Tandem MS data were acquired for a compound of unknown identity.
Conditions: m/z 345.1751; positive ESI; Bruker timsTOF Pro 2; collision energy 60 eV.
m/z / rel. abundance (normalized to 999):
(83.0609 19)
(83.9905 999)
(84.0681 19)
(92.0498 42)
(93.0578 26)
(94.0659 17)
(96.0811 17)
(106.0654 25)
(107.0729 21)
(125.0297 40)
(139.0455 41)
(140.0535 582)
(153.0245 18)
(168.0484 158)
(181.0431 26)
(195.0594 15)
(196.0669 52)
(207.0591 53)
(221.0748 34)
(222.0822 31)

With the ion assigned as [M+H]+, the free molecule has mass 345.1751 - 1.0073 = 344.1678.
50 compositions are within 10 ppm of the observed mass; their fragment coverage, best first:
C15H25FN4O2S -1.2 ppm, 100%
C18H24N4OS +2.2 ppm, 100%
C16H29N2O2PS -2.7 ppm, 100%
C17H29ClN2OS -3.2 ppm, 96%
C15H28N4OS2 -7.6 ppm, 96%
Equal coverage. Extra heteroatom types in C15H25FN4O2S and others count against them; C18H24N4OS stands (+2.2 ppm, RDBE 9).
Product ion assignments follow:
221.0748 C11H13N2OS+, loss of C7H12N2
207.0591 C10H11N2OS+, loss of C8H14N2
196.0669 C9H12N2OS+, loss of C9H13N2
168.0484 C8H10NOS+, loss of C10H15N3
140.0535 C7H10NS+, loss of C11H15N3O
139.0455 C7H9NS+, loss of C11H16N3O
125.0297 C6H7NS+, loss of C12H18N3O
92.0498 C6H6N+, loss of C12H19N3OS
83.9905 C3H2NS+, loss of C15H23N3O
Proposed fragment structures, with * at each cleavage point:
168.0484 *C(=O)c1cnc(C(C)(C)C)s1
140.0535 *c1cnc(C(C)(C)C)s1
139.0455 *c1cnc(C(C)(C)C)s1
92.0498 *Cc1ccccn1
Solution: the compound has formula C18H24N4OS and SMILES CC(C)(C)c1ncc(C(=O)N2CCN(Cc3ccccn3)CC2)s1.
